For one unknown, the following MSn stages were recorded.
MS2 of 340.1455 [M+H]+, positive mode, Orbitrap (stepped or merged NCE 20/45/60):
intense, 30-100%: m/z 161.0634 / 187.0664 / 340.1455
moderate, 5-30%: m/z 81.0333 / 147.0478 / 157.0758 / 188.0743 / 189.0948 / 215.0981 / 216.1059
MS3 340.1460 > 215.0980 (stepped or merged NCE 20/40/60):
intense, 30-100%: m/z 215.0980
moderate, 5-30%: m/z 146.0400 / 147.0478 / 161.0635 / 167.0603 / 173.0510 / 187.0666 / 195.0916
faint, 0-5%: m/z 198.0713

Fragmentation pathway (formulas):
C19H19FN3O2+ -(C6H7NO2)-> C13H12FN2+
{"formula": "C19H18FN3O2", "smiles": "O=C(NCc1ccco1)C1CCCN1c1ccnc2c(F)cccc12"}
